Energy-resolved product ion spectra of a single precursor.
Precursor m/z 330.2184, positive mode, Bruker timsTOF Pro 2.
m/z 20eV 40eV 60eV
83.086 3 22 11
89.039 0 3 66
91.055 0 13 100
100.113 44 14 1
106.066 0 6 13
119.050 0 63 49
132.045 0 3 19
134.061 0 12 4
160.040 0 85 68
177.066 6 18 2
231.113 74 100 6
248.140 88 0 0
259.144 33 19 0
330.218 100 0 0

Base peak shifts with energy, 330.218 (C19H28N3O2+) first, then 91.055 (C7H7+) at the top of the ramp.
What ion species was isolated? [M+H]+. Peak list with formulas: 259.144 C15H19N2O2+; 248.140 C13H18N3O2+; 231.113 C13H15N2O2+; 177.066 C9H9N2O2+; 160.040 C9H6NO2+; 134.061 C8H8NO+; 132.045 C8H6NO+; 119.050 C8H7O+. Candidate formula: C19H27N3O2. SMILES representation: C1CCCN1C(=O)c1cccc(CNC(=O)NC2CCCCC2)c1.
